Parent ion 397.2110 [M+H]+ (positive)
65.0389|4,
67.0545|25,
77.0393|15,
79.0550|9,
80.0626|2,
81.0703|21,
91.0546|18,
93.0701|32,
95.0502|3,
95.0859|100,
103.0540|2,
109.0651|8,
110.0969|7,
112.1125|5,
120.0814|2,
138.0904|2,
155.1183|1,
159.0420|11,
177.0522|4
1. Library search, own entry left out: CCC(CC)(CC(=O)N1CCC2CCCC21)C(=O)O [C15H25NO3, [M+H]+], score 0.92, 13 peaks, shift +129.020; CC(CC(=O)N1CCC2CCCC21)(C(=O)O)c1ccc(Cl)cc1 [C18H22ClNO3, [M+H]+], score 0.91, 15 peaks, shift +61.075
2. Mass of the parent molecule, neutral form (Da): 396.2025
3. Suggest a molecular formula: C21H27F3N2O2
4. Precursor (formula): C21H28F3N2O2+
5. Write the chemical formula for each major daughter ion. 159.0420 C8H6F3+; 110.0969 C7H12N+; 109.0651 C7H9O+; 95.0859 C7H11+; 93.0701 C7H9+; 91.0546 C7H7+; 81.0703 C6H9+; 67.0545 C5H7+
6. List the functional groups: urea; benzene ring; pyrrolidine; trifluoromethyl
7. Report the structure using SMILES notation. O=C(NCC1(c2cccc(C(F)(F)F)c2)CCOCC1)N1CCC2(CCC2)C1
8. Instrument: Bruker timsTOF Pro 2
9. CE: 60 eV
10. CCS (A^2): 193.1
